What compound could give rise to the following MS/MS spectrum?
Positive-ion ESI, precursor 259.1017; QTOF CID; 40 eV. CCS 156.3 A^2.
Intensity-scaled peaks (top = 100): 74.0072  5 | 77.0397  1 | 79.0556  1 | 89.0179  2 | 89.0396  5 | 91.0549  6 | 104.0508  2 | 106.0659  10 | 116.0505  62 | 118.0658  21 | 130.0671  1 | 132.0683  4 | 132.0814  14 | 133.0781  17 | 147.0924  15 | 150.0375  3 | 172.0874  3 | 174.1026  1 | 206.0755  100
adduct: [M+H]+
formula: C13H14N4S
smiles: Cc1ccccc1-c1nnc(SCCC#N)n1C
name: 3-{[4-methyl-5-(2-methylphenyl)-4H-1,2,4-triazol-3-yl]sulfanyl}propanenitrile
